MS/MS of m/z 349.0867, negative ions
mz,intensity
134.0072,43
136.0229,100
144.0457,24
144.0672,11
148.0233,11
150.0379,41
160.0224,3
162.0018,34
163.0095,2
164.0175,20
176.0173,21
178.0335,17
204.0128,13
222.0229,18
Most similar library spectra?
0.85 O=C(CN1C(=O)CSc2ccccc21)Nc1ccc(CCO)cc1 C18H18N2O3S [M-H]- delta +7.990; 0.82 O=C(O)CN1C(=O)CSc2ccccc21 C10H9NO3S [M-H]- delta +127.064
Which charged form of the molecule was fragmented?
[M-H]-
Which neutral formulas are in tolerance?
C16H18N2O5S (+1.0 ppm), C19H15ClN4O (+1.5 ppm), C13H22N2O5S2 (-8.7 ppm); 112 CHNOPSFCl formulas within 10 ppm
Write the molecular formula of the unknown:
C16H18N2O5S
What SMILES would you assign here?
c1cccc2c1N(CC(=O)N1CCOC(CC(=O)O)C1)C(=O)CS2
MS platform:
Bruker timsTOF Pro 2
Which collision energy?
40 eV
CCS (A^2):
180.3
